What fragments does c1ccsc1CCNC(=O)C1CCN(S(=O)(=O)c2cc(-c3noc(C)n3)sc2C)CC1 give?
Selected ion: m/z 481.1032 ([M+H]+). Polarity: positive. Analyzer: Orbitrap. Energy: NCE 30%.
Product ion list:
326.0627 100
111.0261 80
272.0159 68
354.0574 44
242.9894 44
128.0526 21
301.0678 13
82.0649 9
112.0755 7
284.0525 6
203.1794 6
191.0484 6
